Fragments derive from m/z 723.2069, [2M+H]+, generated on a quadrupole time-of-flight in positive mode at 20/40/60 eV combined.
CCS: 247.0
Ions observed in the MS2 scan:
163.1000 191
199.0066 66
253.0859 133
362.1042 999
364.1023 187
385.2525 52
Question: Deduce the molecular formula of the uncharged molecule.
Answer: C18H19NO5S
Question: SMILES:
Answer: O=S(=O)(c1ccc2c(c1)OCCO2)N1CCOC(c2ccccc2)C1
